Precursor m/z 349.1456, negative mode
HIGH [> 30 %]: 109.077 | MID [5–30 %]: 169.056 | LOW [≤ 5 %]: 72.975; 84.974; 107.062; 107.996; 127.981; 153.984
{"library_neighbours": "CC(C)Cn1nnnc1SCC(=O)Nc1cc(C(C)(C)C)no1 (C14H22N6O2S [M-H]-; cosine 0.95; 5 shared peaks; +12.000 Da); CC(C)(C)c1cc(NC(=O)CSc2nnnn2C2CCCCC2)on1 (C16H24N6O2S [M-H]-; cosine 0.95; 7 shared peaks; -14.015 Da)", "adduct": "[M-H]-", "formula": "C15H22N6O2S", "rdbe": "8", "smiles": "C(=O)(CSc1nnnn1C1CCCC1)Nc1cc(C(C)(C)C)no1", "instrument": "Bruker timsTOF Pro 2", "collision_energy": "40 eV", "ccs": "184.6"}
